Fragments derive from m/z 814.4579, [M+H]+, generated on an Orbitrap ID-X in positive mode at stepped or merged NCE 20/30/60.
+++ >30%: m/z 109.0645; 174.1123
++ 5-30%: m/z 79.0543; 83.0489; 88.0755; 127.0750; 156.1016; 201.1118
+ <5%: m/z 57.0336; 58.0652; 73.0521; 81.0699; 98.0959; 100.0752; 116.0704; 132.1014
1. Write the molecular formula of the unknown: C41H67NO15
2. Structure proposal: CCC(=O)OC1CC(=O)OC(C)CC=CC=CC(O)C(C)CC(CC=O)C(OC2OC(C)C(OC3CC(C)(O)C(OC(=O)CC)C(C)O3)C(N(C)C)C2O)C1OC
3. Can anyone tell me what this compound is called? Midecamycin
4. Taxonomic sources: Streptomyces mycarofaciens, Streptomyces fradiae
